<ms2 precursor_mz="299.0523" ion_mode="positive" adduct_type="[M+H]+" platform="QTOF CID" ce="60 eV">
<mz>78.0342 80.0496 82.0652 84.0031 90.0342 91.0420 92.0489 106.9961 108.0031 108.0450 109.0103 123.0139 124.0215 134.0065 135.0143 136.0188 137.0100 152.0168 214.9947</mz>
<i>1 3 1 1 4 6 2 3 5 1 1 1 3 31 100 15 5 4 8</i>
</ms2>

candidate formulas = C10H14ClF2N2O2P (+0.3 ppm), C8H11FN2O9 (+0.6 ppm), C12H14N2O3S2 (+1.5 ppm); 66 CHNOPSFCl formulas within 10 ppm
formula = C12H14N2O3S2
fragments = 214.9947 C7H7N2O2S2+, 135.0143 C7H5NS+, 134.0065 C7H4NS+
groups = alcohol, sulfonamide, pyridine, thiophene
smiles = O=S(=O)(NC1CCCC1O)c1cnc2ccsc2c1
